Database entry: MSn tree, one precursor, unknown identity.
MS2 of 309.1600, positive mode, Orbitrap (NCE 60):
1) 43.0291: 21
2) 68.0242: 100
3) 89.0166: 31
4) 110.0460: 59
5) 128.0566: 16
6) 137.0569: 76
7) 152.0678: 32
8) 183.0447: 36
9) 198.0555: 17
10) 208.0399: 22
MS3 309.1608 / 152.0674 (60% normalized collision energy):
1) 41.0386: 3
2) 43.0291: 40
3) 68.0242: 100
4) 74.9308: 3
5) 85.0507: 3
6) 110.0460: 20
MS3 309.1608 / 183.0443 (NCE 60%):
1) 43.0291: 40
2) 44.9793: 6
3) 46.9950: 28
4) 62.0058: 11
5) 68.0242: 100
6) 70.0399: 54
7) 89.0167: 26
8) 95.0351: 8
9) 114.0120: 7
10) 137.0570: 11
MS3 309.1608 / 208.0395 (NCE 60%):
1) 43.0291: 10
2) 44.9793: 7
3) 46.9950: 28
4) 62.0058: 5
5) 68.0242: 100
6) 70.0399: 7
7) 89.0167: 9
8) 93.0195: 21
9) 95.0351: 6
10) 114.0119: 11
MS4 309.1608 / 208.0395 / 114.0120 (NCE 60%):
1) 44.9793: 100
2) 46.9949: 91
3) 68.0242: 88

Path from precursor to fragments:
C12H21N8S+, minus C6H15N gives C6H6N7S+, minus C3H2N4 gives C3H4N3S+
Q: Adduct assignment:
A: [M+H]+
Q: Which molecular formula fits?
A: C12H20N8S
Q: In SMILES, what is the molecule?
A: CSc1ncn(-c2nc(NC(C)C)nc(NC(C)C)n2)n1
Q: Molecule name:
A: 6-[3-(METHYLSULFANYL)-1H-1,2,4-TRIAZOL-1-YL]-N2,N4-BIS(PROPAN-2-YL)-1,3,5-TRIAZINE-2,4-DIAMINE
